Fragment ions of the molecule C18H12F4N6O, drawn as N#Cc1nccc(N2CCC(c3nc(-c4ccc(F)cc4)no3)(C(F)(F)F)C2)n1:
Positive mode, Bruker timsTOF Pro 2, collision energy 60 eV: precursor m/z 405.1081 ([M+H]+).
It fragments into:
Intense, above 30% of base peak:
133.0514 [C6H5N4+]
Moderate, 5-30%:
95.0293 [C6H4F+], 104.0245 [C5H2N3+], 149.0514 [C8H6FN2+], 173.0829, 201.0593, 221.0637 [C10H7F2N4+], 241.0704
Collision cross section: 195.8
